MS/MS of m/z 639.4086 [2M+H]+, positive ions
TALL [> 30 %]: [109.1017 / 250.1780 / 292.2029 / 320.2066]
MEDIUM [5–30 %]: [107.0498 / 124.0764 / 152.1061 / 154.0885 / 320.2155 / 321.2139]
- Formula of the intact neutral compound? C16H25N5O2
- Canonical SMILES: CC1(C)CN(C(=O)CC2(n3cnnn3)CCOCC2)C1C1CC1
- MS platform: Bruker timsTOF Pro 2
- Collision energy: 20/40/60 eV combined
- Collision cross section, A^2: 245.0
